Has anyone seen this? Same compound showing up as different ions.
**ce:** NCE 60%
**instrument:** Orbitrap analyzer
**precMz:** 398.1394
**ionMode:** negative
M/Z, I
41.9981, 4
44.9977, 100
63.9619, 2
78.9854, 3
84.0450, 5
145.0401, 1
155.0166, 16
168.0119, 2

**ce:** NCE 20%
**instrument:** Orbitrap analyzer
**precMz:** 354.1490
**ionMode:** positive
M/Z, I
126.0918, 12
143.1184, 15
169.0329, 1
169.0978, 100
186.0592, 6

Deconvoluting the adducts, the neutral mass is 353.1412 from 398.1394 as [M+HCOO]-; 353.1417 from 354.1490 as [M+H]+.
formula: C16H23N3O4S
fragments: from the [M+H]+ precursor, 186.0592 C8H12NO2S+, 169.0978 C8H13N2O2+, 143.1184 C7H15N2O+, 126.0918 C7H12NO+
smiles: CC(CN1CCCC1=O)NC(=O)NCc1ccc(S(C)(=O)=O)cc1
